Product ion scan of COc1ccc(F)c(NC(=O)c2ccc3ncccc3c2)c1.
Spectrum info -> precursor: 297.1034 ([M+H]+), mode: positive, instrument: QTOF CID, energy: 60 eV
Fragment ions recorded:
high [above 30% of base peak]	128.0500 [C9H6N+] / 129.0578 [C9H7N+]
mid [5-30%]	101.0391 / 102.0467 / 155.0614 / 156.0483 / 198.0719 / 205.0766 / 225.0833 / 253.0778 [C15H10FN2O+]
low [below 5%]	103.0424 / 143.0732 / 185.0644 / 186.0716 / 214.0667 / 233.0716 / 234.0789 [C15H10N2O+] / 252.0697 [C15H9FN2O+]
